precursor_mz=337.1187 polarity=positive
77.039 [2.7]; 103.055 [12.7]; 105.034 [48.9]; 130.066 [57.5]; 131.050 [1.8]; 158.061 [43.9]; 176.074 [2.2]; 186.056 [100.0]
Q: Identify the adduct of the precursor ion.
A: [M+H]+
Q: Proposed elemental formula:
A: C19H16N2O4
Q: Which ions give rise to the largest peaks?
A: 186.056 C11H8NO2+; 158.061 C10H8NO+; 130.066 C9H8N+; 105.034 C7H5O+
Q: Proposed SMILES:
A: c1cccc(NC(=O)COC(=O)c2nc(C)oc2-c2ccccc2)c1
Q: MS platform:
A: Bruker timsTOF Pro 2
Q: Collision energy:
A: 40 eV
Q: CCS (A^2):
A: 181.3
